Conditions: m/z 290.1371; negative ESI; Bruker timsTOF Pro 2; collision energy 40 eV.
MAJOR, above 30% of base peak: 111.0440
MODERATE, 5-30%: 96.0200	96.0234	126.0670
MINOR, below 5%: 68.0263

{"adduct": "[M-H]-", "neutral_mass": "291.1444", "formula": "C12H17N7O2", "fragments": "126.0670 C5H8N3O-, 68.0263 C2H2N3-", "groups": "methoxy, urea, pyrazole", "smiles": "COc1cc(NC(=O)NC2CCCn3ncnc32)n(C)n1"}
